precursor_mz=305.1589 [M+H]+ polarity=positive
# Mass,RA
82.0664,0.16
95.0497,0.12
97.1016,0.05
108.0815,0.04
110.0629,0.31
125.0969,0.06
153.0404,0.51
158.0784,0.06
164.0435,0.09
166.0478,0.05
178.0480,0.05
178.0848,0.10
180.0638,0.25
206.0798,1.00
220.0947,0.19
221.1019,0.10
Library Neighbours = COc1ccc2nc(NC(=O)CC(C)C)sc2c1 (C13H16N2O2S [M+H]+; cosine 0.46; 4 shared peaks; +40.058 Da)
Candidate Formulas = C13H19F3N4O (+1.7 ppm), C10H20F4N4O2 (-2.0 ppm), C10H21ClN8O (-3.5 ppm); 23 CHNOPSFCl formulas within 10 ppm
Formula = C13H19F3N4O
Fragments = 221.1019 C8H12F3N4+, 220.0947 C10H13F3NO+, 178.0848 C8H11F3N+, 164.0435 C5H5F3N3+, 125.0969 C8H13O+, 97.1016 C7H13+, 95.0497 C6H7O+, 82.0664 C5H8N+
Groups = amide; trifluoromethyl
Smiles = C1(C)(C)C(C(=O)NCC(n2cncn2)C(F)(F)F)C1(C)C
Instrument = Bruker timsTOF Pro 2
Collision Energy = 60 eV
Ccs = 169.4
